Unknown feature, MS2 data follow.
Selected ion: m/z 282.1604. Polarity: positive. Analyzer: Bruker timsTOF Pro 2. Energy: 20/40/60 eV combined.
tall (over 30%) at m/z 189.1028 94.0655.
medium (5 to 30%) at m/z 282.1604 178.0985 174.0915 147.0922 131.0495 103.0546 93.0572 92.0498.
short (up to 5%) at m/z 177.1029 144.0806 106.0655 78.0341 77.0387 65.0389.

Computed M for [M+H]+: 282.1604 - 1.0073 = 281.1531
Tolerance 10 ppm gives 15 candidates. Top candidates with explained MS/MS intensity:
C17H19N3O +1.1 ppm, 100%
C7H17F2N9O +2.5 ppm, 87%
C14H20FN3O2 -3.0 ppm, 100%
C15H24NO2P -4.8 ppm, 93%
C10H16FN9 +6.6 ppm, 97%
Coverage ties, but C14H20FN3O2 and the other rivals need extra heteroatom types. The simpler C17H19N3O is right (+1.1 ppm; RDBE 10).
With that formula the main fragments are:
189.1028 C11H13N2O+, loss of C6H7N
147.0922 C9H11N2+, loss of C8H9NO
94.0655 C6H8N+, loss of C11H12N2O
93.0572 C6H7N+, loss of C11H13N2O
92.0498 C6H6N+, loss of C11H14N2O
Assign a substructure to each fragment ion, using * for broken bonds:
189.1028 *N1CCNC(=O)CC1c1ccccc1
94.0655 *Cc1cccnc1
93.0572 *Cc1cccnc1
92.0498 *Cc1cccnc1
Formula C17H19N3O - structure O=C1CC(c2ccccc2)N(Cc2cccnc2)CCN1.
